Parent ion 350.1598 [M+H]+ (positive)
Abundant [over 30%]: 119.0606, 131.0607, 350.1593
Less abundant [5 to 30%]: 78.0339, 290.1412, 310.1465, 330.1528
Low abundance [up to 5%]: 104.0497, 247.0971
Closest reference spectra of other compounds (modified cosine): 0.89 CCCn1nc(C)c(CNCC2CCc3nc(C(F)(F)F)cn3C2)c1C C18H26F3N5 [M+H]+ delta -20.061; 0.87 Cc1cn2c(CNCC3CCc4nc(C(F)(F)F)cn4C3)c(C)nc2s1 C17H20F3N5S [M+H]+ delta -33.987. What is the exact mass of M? 349.1514. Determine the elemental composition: C17H18F3N5. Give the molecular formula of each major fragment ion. 310.1465 C17H17FN5+, 131.0607 C8H7N2+, 119.0606 C7H7N2+. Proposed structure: FC(F)(F)c1cn2c(n1)CCC(CNCc1cccc3nccn13)C2. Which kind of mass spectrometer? Bruker timsTOF Pro 2. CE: 20/40/60 eV combined. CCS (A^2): 168.2.
